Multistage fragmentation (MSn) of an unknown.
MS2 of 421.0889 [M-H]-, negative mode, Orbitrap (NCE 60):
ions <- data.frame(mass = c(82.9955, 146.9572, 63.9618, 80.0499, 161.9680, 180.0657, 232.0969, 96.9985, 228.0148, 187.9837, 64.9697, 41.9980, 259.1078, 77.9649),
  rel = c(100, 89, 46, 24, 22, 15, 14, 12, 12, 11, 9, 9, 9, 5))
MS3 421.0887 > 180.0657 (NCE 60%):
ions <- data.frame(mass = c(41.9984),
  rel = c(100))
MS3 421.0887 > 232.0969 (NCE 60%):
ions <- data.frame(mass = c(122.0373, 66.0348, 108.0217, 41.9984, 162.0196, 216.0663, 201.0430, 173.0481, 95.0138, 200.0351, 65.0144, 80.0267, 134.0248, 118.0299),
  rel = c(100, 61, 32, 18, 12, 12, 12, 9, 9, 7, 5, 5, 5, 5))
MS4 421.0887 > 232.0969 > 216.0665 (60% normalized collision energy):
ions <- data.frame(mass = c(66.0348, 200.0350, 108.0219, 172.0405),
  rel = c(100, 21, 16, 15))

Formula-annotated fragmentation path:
C19H21N2O5S2- -(C10H11NO2S2)-> C9H10NO3-
C19H21N2O5S2- -(C6H7NO2S2)-> C13H14NO3- -(CH4)-> C12H10NO3-
Question: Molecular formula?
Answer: C19H22N2O5S2
Question: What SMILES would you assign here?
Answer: COc1cc(OC)cc(C(=O)N2CC3CC2CC3NS(=O)(=O)c2cccs2)c1
